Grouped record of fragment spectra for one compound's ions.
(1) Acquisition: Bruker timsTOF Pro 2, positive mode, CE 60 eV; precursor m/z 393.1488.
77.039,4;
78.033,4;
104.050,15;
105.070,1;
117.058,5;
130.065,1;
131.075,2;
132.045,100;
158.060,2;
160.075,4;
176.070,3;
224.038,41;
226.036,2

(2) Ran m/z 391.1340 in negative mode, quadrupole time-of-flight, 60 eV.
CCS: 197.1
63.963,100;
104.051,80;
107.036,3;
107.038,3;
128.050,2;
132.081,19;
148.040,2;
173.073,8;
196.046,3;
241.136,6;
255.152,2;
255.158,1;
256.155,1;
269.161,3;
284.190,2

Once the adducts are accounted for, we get 392.1415 from 393.1488 as [M+H]+; 392.1413 from 391.1340 as [M-H]-.
Formula	C19H24N2O5S
Fragments	from the [M+H]+ precursor, 224.038 C10H10NO3S+, 132.045 C8H6NO+, 117.058 C8H7N+, 104.050 C7H6N+, 77.039 C6H5+
Smiles	c1cc(N2CCCS2(=O)=O)ccc1C(=O)N1C(C(=O)O)CC2CCCCC21
Name	1-[4-(1,1-dioxo-1lambda6,2-thiazolidin-2-yl)benzoyl]-octahydro-1H-indole-2-carboxylic acid
